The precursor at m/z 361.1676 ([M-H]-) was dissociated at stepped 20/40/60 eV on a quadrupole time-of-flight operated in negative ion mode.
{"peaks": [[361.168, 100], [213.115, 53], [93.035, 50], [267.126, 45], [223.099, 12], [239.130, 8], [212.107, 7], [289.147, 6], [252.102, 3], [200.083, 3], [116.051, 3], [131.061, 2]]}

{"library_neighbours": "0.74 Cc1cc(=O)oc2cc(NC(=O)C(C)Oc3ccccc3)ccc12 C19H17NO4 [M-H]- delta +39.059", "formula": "C21H22N4O2", "fragments": "267.126 C15H15N4O-, 213.115 C12H13N4-, 93.035 C6H5O-", "groups": "amide, benzene ring", "smiles": "Cc1ccc(NC(=O)C(C)Oc2ccccc2)c(-c2nc(C3CC3)n[nH]2)c1"}
